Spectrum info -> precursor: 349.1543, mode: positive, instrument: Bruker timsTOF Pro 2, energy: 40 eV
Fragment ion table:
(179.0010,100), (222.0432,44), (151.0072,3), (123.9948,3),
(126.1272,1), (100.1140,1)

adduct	[M+H]+
formula	C16H21ClN6O
smiles	CC1CCCCN1CCNC(=O)c1ccc(-n2cnnn2)cc1Cl
